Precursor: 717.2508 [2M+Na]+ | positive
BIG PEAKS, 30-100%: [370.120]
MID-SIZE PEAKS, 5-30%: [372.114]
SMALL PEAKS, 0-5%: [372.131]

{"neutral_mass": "347.1304", "formula": "C17H21N3O3S", "precursor_ion": "C34H42N6NaO6S2+", "instrument": "Bruker timsTOF Pro 2", "collision_energy": "20 eV", "ccs": "256.2"}
